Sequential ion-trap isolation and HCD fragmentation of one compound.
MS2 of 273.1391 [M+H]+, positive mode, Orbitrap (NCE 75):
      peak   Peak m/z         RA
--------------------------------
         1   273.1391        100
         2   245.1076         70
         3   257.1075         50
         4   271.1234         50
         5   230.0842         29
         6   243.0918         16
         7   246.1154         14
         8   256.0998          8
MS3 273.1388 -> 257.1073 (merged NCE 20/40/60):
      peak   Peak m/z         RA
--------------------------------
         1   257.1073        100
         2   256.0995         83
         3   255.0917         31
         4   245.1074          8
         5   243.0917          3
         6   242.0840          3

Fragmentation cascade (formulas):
C19H17N2+ -(CH4)-> C18H13N2+
Q: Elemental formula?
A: C19H16N2
Q: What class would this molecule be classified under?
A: Organoheterocyclic compounds > Indoles and derivatives
Q: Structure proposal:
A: c1ccc2c3ccn4cc5c(cc4c-3nc2c1)CCCC5
Q: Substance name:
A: Sempervirene
